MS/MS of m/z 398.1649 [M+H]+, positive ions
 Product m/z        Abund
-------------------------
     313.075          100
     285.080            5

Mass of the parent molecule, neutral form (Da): 397.1572. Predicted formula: C20H23N5O2S. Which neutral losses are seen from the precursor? C5H11N (piperidine) to 313.075. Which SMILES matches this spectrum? COc1ccccc1-n1ncc2c(C)nnc(SCC(=O)N3CCCCC3)c21. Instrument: Orbitrap ID-X. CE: 30% (normalized).
